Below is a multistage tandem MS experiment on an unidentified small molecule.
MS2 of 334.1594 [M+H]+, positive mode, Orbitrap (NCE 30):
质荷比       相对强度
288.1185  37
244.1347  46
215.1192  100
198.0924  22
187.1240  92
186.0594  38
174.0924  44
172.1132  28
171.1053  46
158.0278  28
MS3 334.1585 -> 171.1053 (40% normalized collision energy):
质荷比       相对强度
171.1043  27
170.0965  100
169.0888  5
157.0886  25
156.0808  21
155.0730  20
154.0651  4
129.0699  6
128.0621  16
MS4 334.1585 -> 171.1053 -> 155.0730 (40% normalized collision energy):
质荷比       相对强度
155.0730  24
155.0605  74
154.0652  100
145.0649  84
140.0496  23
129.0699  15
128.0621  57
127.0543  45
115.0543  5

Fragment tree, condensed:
C17H24N3O2S+ -(C5H11N2O2S)-> C12H13N+ -(CH4)-> C11H9N+
1. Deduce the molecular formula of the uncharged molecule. C17H23N3O2S
2. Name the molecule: ethyl 4-[4-(dimethylamino)phenyl]-6-methyl-2-(methylsulfanyl)-1,4-dihydropyrimidine-5-carboxylate
3. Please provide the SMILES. CCOC(=O)C1=C(C)NC(SC)=NC1c1ccc(N(C)C)cc1
